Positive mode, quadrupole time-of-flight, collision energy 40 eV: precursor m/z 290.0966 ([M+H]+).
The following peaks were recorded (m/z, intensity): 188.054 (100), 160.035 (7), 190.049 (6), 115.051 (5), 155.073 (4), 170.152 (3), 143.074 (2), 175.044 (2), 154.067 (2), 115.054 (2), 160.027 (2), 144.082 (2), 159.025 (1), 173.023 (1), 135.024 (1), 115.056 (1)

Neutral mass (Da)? 289.0885
Which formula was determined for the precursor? C14H16N3O2S+
How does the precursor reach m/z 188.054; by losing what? C3H6N2O2
Elemental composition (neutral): C14H15N3O2S
Best-matching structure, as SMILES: CNC(=O)NC(=O)CNc1cccc(-c2ccsc2)c1
